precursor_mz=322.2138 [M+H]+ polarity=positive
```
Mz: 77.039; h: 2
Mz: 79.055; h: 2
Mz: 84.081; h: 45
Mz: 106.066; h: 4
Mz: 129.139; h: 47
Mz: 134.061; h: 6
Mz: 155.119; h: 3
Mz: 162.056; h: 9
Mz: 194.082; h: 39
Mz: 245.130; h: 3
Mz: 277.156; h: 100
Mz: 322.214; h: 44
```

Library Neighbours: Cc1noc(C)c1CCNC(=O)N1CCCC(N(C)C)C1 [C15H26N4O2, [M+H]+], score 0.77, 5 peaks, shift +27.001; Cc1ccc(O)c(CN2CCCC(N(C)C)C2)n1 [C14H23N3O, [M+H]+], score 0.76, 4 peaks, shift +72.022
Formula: C17H27N3O3
Smiles: CCc1[nH]c(C(=O)N2CCCC2CN(C)C)c(C)c1C(=O)OC
Name: methyl 5-{2-[(dimethylamino)methyl]pyrrolidine-1-carbonyl}-2-ethyl-4-methyl-1H-pyrrole-3-carboxylate
Instrument: Bruker timsTOF Pro 2
Collision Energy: stepped 20/40/60 eV
Ccs: 183.4
